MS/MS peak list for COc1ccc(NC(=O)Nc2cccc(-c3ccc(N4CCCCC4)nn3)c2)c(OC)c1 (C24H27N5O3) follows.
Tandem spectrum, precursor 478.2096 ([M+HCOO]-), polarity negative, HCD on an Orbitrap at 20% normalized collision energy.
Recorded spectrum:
44.998:12%; 137.047:8%; 152.071:28%; 253.145:100%; 297.134:3%; 376.140:3%; 432.203:25%
